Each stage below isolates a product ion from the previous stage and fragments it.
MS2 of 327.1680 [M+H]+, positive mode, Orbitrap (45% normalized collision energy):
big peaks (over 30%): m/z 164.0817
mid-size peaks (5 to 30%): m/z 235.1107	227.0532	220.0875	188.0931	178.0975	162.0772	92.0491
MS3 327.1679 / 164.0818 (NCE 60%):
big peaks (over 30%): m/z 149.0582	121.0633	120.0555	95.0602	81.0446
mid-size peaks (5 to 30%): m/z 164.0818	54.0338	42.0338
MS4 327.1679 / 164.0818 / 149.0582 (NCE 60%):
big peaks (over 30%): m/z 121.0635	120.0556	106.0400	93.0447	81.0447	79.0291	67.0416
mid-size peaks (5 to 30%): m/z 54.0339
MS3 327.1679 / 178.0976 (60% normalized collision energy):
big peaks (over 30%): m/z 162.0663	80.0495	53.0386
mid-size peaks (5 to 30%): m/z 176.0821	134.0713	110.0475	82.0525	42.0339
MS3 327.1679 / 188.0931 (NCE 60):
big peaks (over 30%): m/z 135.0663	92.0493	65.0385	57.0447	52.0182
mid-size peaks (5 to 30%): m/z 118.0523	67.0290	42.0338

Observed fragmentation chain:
C15H19N8O+, minus C7H9N5 gives C8H10N3O+, minus CH3 gives C7H7N3O+
C15H19N8O+, minus C6H7N5 gives C9H12N3O+
C15H19N8O+, minus C6H9N3O gives C9H10N5+
Formula: C15H18N8O
Smiles: c1(N(C)C2CN(c3ccc4nnc(C)n4n3)C2)nccn(C)c1=O
